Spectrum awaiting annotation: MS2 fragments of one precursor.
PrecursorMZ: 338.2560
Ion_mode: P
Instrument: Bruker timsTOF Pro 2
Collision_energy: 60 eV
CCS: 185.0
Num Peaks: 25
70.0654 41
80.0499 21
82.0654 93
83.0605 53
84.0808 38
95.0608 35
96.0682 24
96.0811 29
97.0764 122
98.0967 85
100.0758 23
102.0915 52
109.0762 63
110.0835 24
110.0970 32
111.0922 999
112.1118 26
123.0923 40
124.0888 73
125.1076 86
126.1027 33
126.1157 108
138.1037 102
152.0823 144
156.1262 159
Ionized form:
[M+H]+
What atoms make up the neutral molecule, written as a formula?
C17H31N5O2
Substructures:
amide, methoxy, tertiary amine, piperazine, pyrazole
Structural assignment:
CCC1CN(CC(=O)Nc2c(C)nn(C)c2C)CCN1CCOC
